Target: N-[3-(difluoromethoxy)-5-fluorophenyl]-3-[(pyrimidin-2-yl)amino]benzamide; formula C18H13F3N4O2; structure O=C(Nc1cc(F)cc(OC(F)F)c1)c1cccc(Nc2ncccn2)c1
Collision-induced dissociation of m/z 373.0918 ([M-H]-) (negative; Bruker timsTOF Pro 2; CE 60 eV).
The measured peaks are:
87.0117 (14), 88.0194 (33, C6H2N-), 94.0406 (37, C4H4N3-), 108.0266 (7), 113.9991 (16), 117.0465 (9), 134.0049 (100, C7HFNO-), 151.0055 (5), 152.0153 (67, C7H3FNO2-), 154.0110 (9, C7H2F2NO-), 161.9995 (14, C8HFNO2-), 169.0621 (4), 170.0713 (7, C10H8N3-), 182.0057 (11, C8H2F2NO2-), 217.0422 (12), 228.0703 (9, C13H9FN2O-), 254.0729 (5), 285.0803 (6), 305.0849 (3, C17H10FN4O-)
